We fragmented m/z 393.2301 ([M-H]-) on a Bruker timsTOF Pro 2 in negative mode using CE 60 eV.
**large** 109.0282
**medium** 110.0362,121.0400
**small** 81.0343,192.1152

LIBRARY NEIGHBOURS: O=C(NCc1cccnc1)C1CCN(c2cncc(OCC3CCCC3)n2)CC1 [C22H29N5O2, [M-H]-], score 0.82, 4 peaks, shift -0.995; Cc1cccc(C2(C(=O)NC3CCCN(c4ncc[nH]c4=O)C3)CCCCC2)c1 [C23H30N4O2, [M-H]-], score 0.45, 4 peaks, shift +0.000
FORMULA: C23H30N4O2
FRAGMENTS: 192.1152 C10H14N3O-, 121.0400 C6H5N2O-, 110.0362 C4H4N3O-
SMILES: O=C(NCc1ccccc1)C1CCN(c2cncc(OCC3CCCC3)n2)CC1
